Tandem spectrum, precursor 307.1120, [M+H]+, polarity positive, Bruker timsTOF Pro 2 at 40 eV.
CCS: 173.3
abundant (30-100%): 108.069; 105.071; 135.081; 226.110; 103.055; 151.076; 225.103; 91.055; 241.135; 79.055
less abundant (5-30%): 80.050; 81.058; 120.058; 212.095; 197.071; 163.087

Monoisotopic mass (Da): 306.1038
Precursor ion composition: C15H19N2O3S+
Formula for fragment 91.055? C7H7+
Neutral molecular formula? C15H18N2O3S
What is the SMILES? CCc1ccc(OC)c(S(=O)(=O)Nc2cc(C)ccn2)c1
